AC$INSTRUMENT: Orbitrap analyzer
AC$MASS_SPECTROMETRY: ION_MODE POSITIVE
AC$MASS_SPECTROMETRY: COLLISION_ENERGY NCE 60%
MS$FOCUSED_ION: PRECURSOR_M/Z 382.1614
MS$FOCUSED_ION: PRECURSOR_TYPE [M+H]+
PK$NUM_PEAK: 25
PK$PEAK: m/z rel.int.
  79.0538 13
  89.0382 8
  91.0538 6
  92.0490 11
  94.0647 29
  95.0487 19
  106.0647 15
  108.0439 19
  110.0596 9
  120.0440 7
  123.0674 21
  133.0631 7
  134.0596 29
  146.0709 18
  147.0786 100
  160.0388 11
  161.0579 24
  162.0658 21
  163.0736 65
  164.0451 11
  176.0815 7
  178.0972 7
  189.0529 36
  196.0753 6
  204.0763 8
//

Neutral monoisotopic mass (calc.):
381.1549
MolecularFormula:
C18H19N7O3
Precursor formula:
C18H20N7O3+
Determine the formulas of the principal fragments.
147.0786 C8H9N3+, 134.0596 C8H8NO+, 94.0647 C6H8N+
Tentative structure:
COc1ccc(NC(=O)NCc2cccc(C(N)=O)c2)cc1-n1nnnc1C
